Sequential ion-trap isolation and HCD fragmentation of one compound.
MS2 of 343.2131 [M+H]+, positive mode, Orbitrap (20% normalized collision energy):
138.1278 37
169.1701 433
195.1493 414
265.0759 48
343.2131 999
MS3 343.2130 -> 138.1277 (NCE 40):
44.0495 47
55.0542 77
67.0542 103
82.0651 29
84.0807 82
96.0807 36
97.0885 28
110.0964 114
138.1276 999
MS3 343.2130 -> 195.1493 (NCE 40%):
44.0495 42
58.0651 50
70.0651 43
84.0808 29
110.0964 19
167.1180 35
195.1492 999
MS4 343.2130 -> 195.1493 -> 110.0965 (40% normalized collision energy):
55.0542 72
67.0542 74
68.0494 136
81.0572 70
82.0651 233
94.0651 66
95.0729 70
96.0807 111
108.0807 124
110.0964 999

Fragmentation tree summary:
C19H27N4O2+ -(C10H11N3O2)-> C9H16N+
C19H27N4O2+ -(C8H8N2O)-> C11H19N2O+ -(C4H7NO)-> C7H12N+
{"formula": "C19H26N4O2", "smiles": "C1CCN(C(=O)Nc2cccc3oc(C)nc23)CC12CCN(C)CC2"}
